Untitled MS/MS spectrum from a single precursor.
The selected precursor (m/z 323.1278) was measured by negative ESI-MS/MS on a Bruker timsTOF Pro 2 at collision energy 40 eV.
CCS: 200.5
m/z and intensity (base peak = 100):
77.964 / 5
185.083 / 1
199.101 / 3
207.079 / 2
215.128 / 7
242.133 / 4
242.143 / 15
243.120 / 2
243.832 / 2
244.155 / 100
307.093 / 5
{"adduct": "[M-H]-", "fragments": "244.155 C13H18N5-, 77.964 NO2S-", "formula": "C13H20N6O2S", "groups": "aniline nitrogen, sulfonamide, piperidine, pyrimidine", "smiles": "[nH]1ccc2c(N3CCCC(CNS(N)(=O)=O)C3)nc(C)nc12"}
